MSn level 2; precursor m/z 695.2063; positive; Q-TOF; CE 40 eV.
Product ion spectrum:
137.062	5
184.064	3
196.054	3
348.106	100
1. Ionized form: [2M+H]+
2. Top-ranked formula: C15H16F3NO5
3. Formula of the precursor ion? C30H33F6N2O10+
4. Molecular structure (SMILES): FC(F)(F)C1(C(=O)O)CCN(C(=O)COc2cccc(OC)c2)C1
